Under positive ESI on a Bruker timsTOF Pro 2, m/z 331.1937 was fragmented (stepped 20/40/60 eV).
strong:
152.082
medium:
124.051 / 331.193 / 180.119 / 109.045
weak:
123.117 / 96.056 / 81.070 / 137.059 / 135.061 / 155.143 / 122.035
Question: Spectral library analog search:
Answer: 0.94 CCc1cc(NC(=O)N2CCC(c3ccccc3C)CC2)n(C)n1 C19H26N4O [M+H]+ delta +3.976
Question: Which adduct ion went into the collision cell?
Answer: [M+H]+
Question: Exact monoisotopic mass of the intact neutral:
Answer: 330.1856
Question: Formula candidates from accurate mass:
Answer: C15H24F2N4O2 (-0.9 ppm), C18H23FN4O (+2.5 ppm), C21H22N4 (+6.0 ppm); 29 CHNOPSFCl formulas within 10 ppm
Question: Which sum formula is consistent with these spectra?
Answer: C18H23FN4O
Question: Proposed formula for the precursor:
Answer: C18H24FN4O+
Question: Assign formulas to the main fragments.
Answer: 180.119 C11H15FN+; 152.082 C7H10N3O+; 124.051 C5H6N3O+; 109.045 C7H6F+; 96.056 C4H6N3+
Question: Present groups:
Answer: urea; benzene ring; pyrrolidine; pyrazole; aryl fluoride
Question: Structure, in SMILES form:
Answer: CCc1cc(NC(=O)N2CCC(Cc3ccc(F)cc3)C2)n(C)n1
Question: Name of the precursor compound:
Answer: N-(3-ethyl-1-methyl-1H-pyrazol-5-yl)-3-[(4-fluorophenyl)methyl]pyrrolidine-1-carboxamide
